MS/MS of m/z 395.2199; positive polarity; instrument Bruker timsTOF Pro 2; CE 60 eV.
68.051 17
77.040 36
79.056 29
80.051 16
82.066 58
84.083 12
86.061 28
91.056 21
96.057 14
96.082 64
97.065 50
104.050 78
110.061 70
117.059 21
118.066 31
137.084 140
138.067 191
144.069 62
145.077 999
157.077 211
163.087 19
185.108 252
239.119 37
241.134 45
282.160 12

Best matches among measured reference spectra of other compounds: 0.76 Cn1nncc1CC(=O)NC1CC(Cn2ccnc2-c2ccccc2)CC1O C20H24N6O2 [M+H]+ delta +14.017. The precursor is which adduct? [M+H]+. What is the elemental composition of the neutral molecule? C21H26N6O2. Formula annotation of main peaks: 185.108 C12H13N2+, 157.077 C10H9N2+, 145.077 C9H9N2+, 138.067 C6H8N3O+, 137.084 C6H9N4+, 110.061 C6H8NO+, 104.050 C7H6N+, 96.082 C6H10N+. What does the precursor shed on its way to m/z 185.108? C9H14N4O2. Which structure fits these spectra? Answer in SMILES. Cn1cc(CCC(=O)NC2CC(Cn3ccnc3-c3ccccc3)CC2O)nn1.
